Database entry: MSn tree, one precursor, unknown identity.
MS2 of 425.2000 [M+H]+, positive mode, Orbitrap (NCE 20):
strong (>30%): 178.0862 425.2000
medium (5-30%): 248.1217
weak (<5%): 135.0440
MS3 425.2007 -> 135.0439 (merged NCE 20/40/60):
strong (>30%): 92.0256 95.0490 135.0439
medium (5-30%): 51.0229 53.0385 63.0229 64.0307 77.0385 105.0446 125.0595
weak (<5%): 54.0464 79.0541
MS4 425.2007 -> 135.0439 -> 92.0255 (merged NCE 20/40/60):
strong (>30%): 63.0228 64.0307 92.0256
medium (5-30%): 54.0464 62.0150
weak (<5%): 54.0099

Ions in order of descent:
C23H29N4O2S+ -(C15H22N4S)-> C8H7O2+ -(C2H3O)-> C6H4O+
MolecularFormula:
C23H28N4O2S
Structure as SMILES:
COc1ccc(C(=O)NCCN2CCN(c3nc4c(C)c(C)ccc4s3)CC2)cc1
